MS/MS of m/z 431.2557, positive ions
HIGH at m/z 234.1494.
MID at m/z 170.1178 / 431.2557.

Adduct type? [M+H]+
MolecularFormula: C24H34N2O5
From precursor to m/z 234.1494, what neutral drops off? C10H15NO3
Translate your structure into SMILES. CCOC(=O)C(CCc1ccccc1)NC(C)C(=O)N1C(C(=O)O)CC2CCCCC21
Any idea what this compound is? trandolapril
Which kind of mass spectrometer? Orbitrap ID-X
CE: NCE 20
